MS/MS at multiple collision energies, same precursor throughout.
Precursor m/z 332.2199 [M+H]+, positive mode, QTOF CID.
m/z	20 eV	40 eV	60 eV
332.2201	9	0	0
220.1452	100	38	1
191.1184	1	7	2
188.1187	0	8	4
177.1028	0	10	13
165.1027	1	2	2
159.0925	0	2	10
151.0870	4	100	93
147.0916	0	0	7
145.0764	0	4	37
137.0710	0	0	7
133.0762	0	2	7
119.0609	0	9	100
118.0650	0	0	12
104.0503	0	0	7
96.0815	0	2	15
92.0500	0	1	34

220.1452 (C12H18N3O+) rules the low-energy spectrum, and 119.0609 (C7H7N2+) rules the high-energy one.
FRAGMENTS	220.1452 C12H18N3O+; 177.1028 C10H13N2O+; 159.0925 C10H11N2+; 151.0870 C8H11N2O+; 145.0764 C9H9N2+; 119.0609 C7H7N2+; 118.0650 C8H8N+; 96.0815 C6H10N+
FORMULA	C16H25N7O
SMILES	CCCn1nnnc1CN1CCCC(c2ccnc(COC)n2)C1
